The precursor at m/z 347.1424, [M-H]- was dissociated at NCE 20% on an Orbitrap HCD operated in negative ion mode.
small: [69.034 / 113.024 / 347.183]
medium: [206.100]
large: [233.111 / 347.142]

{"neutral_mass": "348.1508", "fragments": "233.111 C13H17N2S-, 206.100 C12H16NS-, 113.024 C5H5O3-", "formula": "C18H24N2O3S", "rdbe": "8", "smiles": "CC(C)(C)C1CCc2c(sc(NC(=O)CCCC(=O)O)c2C#N)C1"}
